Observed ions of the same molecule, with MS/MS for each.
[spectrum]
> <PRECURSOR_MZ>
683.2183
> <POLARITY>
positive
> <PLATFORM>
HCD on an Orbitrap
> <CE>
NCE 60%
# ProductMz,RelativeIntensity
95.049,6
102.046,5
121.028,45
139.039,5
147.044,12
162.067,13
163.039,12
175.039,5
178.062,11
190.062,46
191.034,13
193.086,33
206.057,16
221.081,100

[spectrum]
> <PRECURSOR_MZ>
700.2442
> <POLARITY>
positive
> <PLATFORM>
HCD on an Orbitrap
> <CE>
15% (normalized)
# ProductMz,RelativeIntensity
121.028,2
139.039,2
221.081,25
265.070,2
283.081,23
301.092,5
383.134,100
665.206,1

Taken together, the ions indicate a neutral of 682.2110 from 683.2183 as [M+H]+, 682.2104 from 700.2442 as [M+NH4]+.
1. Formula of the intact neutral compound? C31H38O17
2. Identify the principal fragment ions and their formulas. from the [M+NH4]+ precursor, 383.134 C18H23O9+, 301.092 C13H17O8+, 283.081 C13H15O7+, 221.081 C12H13O4+
3. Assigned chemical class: Hydroxycinnamic acids and derivatives
4. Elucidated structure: c1cc(C(=O)OCC2OC(OC3(CO)OC(CO)C(O)C3OC(=O)C=Cc3cc(OC)c(OC)c(OC)c3)C(O)C(O)C2O)ccc1O
5. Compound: Tenuifoliside A
6. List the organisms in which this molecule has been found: Polygala tenuifolia, Polygala sibirica
